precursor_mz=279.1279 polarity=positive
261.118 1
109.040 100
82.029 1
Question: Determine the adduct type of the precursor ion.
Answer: [M+H]+
Question: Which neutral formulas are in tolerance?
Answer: C13H18N4OS (+1.8 ppm), C10H19FN4O2S (-2.3 ppm), C8H13F3N8 (-3.2 ppm), C8H18F4N4S (+6.4 ppm), C9H18N4O6 (-7.2 ppm); 21 CHNOPSFCl formulas within 10 ppm
Question: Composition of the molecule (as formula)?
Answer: C13H18N4OS
Question: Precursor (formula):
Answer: C13H19N4OS+
Question: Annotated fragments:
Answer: 109.040 C5H5N2O+
Question: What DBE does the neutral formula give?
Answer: 7
Question: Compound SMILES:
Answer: Cn1cc(C(=O)Nc2nc(CC(C)(C)C)cs2)cn1
Question: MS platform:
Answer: Bruker timsTOF Pro 2
Question: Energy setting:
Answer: 40 eV
Question: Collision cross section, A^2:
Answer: 167.5
